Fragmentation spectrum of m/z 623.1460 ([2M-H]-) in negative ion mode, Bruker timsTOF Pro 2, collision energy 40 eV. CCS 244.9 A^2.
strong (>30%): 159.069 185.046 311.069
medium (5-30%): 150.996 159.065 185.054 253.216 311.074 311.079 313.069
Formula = C16H13ClN4O
Precursor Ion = C32H25Cl2N8O2-
Groups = amide, benzene ring, aryl chloride
Smiles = O=C(Cc1cccc(Cl)c1)Nc1cccc(-c2nnc[nH]2)c1
